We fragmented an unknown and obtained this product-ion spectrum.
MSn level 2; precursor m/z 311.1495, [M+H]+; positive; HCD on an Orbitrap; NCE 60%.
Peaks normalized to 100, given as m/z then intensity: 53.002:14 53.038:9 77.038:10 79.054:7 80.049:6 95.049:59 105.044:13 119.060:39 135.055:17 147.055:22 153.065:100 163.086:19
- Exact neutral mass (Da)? 310.1430
- Give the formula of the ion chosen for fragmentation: C17H19N4O2+
- Fragment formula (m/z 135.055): C7H7N2O+
- For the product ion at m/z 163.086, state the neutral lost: C8H8N2O
- Molecular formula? C17H18N4O2
- Groups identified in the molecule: amide, lactam, benzene ring, pyrazole
- Proposed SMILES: CCn1nc(C2CC2)cc1C(=O)N1CC(=O)Nc2ccccc21
- Compound: 4-(3-cyclopropyl-1-ethyl-1H-pyrazole-5-carbonyl)-1,2,3,4-tetrahydroquinoxalin-2-one
